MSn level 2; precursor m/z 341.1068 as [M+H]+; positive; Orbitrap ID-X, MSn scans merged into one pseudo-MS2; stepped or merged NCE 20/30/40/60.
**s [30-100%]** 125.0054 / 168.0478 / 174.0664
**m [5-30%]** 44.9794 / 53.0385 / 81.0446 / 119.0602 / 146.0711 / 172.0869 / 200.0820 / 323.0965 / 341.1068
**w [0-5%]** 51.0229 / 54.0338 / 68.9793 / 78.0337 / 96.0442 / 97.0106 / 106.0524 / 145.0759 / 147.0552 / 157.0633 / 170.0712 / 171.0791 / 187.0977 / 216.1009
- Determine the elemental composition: C17H16N4O2S
- Report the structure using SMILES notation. Cc1csc(C(=O)NCCn2ccn3nc(-c4ccco4)cc23)c1
